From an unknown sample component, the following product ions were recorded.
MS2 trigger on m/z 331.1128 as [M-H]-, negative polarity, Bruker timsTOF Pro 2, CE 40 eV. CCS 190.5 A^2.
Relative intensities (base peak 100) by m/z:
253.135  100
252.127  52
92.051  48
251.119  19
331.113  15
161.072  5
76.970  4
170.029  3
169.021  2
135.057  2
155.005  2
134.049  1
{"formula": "C17H20N2O3S", "smiles": "CS(=O)(=O)Nc1ccc(C(=O)NCCCc2ccccc2)cc1"}
